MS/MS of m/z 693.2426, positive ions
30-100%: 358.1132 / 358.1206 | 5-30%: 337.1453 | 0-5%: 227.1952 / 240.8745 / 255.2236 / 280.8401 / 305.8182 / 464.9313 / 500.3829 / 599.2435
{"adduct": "[2M+Na]+", "neutral_mass": "335.1270", "formula": "C19H17N3O3", "instrument": "Bruker timsTOF Pro 2", "collision_energy": "20 eV", "ccs": "243.9"}
